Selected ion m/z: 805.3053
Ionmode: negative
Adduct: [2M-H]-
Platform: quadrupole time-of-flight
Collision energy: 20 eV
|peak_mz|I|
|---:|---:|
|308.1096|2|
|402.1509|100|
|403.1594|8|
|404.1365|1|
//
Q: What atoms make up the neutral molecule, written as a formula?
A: C20H25N3O4S
